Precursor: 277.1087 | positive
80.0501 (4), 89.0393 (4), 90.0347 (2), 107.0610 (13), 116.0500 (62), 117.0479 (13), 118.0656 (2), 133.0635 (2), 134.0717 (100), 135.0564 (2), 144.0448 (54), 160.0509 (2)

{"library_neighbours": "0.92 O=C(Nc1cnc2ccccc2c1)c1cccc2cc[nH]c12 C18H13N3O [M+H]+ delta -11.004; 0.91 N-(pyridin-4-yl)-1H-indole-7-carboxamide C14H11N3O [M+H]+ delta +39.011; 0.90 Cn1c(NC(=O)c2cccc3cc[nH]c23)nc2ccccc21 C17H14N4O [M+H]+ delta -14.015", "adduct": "[M+H]+", "formula": "C16H12N4O", "smiles": "O=C(Nc1ccc2c[nH]nc2c1)c1cccc2cc[nH]c12", "instrument": "Bruker timsTOF Pro 2", "collision_energy": "40 eV", "ccs": "172.3"}
